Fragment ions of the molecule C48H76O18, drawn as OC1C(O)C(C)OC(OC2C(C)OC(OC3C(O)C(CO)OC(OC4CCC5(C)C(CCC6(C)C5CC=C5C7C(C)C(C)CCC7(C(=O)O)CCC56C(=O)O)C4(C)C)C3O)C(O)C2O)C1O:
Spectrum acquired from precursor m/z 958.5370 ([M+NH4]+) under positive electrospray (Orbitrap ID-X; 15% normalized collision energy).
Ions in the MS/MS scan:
+++ over 30% | 129.054 293.123 309.118 423.326 469.332
++ 5 to 30% | 85.028 111.044 147.065 237.076 239.091 255.086 257.102 273.097 275.113 419.153 441.336
